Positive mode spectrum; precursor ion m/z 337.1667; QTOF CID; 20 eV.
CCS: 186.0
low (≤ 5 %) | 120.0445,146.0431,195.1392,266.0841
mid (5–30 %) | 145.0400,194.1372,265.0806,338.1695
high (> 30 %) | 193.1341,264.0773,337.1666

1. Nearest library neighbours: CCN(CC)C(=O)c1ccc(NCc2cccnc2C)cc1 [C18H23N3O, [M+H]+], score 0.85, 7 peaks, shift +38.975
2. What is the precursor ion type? [M+H]+
3. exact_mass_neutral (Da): 336.1586
4. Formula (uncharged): C19H20N4O2
5. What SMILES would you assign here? c12ccccc1c(C(=O)Nc1cccc(C(=O)N(CC)CC)c1)n[nH]2
